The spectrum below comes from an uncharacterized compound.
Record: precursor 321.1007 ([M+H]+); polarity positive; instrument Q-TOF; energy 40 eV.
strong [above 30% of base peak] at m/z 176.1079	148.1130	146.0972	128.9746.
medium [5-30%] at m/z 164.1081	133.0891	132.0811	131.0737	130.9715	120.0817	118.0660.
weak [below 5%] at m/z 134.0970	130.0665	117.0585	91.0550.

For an [M+H]+ ion, the uncharged species has mass 321.1007 - 1.0073 = 320.0934 Da.
75 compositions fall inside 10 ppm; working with C16H17ClN2O3 (+2.0 ppm; RDBE 9).
Subformula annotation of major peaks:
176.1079 C11H14NO+, loss of C5H4ClNO2
164.1081 C10H14NO+, loss of C6H4ClNO2
148.1130 C10H14N+, loss of C6H4ClNO3
146.0972 C10H12N+, loss of C6H6ClNO3
128.9746 C5H2ClO2+, loss of C11H16N2O
120.0817 C8H10N+, loss of C8H8ClNO3
118.0660 C8H8N+, loss of C8H10ClNO3
Give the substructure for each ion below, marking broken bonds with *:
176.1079 *Cc1ccccc1N1CCOCC1
164.1081 *c1ccccc1N1CCOCC1
128.9746 *C(=O)c1ccc(Cl)o1
Confirmed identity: 5-chloro-N-{[2-(morpholin-4-yl)phenyl]methyl}furan-2-carboxamide, C16H17ClN2O3, O=C(NCc1ccccc1N1CCOCC1)c1ccc(Cl)o1
